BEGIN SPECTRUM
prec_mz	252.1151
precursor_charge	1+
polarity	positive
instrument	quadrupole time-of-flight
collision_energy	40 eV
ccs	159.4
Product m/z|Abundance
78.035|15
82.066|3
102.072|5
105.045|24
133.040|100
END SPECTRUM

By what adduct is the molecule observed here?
[M+H]+
Composition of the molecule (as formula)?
C12H14FN3O2
Which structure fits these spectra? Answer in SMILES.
Cn1cc(C#N)cc1C(=O)N1CC(F)CC1CO
